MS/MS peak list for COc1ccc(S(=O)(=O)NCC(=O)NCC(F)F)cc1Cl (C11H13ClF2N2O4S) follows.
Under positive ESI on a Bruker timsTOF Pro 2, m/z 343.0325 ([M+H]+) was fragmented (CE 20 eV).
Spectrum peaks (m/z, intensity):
strong (>30%): 204.9722
medium (5-30%): 325.0225 297.0278 233.9991 188.9773 157.0054 141.0108
weak (<5%): 343.0335 252.0079 201.0134 169.0165 82.0465
